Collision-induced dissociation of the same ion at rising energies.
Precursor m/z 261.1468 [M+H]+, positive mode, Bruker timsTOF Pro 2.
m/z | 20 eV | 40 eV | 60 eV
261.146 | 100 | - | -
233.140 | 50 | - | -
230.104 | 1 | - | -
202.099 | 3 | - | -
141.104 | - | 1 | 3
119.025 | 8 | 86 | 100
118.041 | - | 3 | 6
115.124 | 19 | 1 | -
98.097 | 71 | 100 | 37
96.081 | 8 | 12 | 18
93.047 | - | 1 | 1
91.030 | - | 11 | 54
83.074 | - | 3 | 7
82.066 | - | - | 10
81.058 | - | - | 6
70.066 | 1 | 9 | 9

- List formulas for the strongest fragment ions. 115.124 C6H15N2+; 98.097 C6H12N+; 96.081 C6H10N+; 82.066 C5H8N+
- Formula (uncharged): C12H16N6O
- SMILES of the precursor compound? CN1CCC(NC(=O)c2ccc3[nH]nnc3n2)CC1
